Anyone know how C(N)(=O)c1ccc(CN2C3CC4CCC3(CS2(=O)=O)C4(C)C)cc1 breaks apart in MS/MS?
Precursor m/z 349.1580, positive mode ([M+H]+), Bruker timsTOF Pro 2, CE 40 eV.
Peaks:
77.0387 4
79.0548 6
91.0548 17
93.0706 13
105.0339 7
105.0706 3
106.0660 70
107.0862 16
109.1015 4
119.0492 3
131.0731 4
134.0609 100
135.1177 21
158.0615 9
164.1442 6
228.1057 7
239.1663 4
268.1694 19
332.1317 38
334.1328 4
CCS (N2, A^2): 189.2
